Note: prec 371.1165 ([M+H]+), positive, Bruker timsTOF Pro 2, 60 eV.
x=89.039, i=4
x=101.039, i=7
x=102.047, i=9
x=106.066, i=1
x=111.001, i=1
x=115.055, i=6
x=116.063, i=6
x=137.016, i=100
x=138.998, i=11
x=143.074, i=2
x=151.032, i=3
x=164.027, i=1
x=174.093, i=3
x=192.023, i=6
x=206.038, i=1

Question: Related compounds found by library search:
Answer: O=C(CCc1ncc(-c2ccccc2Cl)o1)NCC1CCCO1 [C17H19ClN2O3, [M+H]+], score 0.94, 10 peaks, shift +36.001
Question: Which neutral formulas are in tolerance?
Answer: C13H18F4N4O2S (+1.5 ppm), C20H19ClN2O3 (+2.2 ppm), C20H19ClF4 (-5.2 ppm); 127 CHNOPSFCl formulas within 10 ppm
Question: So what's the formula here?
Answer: C20H19ClN2O3
Question: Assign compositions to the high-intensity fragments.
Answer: 192.023 C10H7ClNO+, 102.047 C8H6+, 101.039 C8H5+, 89.039 C7H5+
Question: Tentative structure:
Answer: COCc1ccc(NC(=O)CCc2ncc(-c3ccccc3Cl)o2)cc1
